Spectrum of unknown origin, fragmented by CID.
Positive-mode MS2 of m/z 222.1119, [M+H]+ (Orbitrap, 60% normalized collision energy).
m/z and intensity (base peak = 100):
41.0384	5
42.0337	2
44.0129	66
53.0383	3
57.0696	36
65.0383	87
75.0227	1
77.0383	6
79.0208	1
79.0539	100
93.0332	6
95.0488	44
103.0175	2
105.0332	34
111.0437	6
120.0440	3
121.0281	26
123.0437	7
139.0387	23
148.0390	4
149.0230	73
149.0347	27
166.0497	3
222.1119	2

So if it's [M+H]+, the molecule itself is 222.1119 - 1.0073 = 221.1046 Da.
For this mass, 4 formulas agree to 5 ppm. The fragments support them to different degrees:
C7H16ClN5O +1.3 ppm, 25%
C10H17F2NS -1.6 ppm, 58%
C6H16N5O2P +2.1 ppm, 79%
C12H15NO3 -2.6 ppm, 95%
Given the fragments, C12H15NO3 is the most plausible formula (-2.6 ppm; RDBE 6).
MS2 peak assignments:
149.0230 C8H5O3+, loss of C4H11N
123.0437 C7H7O2+, loss of C5H9NO
121.0281 C7H5O2+, loss of C5H11NO
105.0332 C7H5O+, loss of C5H11NO2; benzoyl
95.0488 C6H7O+, loss of C6H9NO2
79.0539 C6H7+, loss of C6H9NO3
77.0383 C6H5+, loss of C6H11NO3; phenyl
57.0696 C4H9+, loss of C8H7NO3; butyl cation
44.0129 CH2NO+, loss of C11H14O2
The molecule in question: 4-(tert-butylcarbamoyl)benzoic acid (C12H15NO3), SMILES CC(C)(C)NC(=O)c1ccc(C(=O)O)cc1.
